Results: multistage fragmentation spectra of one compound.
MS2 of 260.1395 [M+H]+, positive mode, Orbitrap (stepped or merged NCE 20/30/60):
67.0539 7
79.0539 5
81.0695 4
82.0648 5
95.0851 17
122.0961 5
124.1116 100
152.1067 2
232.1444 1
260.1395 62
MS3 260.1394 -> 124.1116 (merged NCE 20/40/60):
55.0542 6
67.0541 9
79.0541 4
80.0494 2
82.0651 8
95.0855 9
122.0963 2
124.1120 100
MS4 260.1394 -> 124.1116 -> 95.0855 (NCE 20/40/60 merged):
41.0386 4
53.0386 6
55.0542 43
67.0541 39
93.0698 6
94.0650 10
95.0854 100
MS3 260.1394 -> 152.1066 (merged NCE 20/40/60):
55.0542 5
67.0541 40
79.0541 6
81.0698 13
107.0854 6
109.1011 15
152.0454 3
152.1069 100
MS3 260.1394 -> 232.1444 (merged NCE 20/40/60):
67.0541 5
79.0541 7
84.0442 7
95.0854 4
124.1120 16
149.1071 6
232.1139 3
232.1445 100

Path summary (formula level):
C14H18N3O2+ -(C6H4N2O2)-> C8H14N+ -(CH3N)-> C7H11+
C14H18N3O2+ -(CO)-> C13H18N3O+
formula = C14H17N3O2
smiles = c1cc(-c2noc(C34CCCCC3NCC4)n2)co1
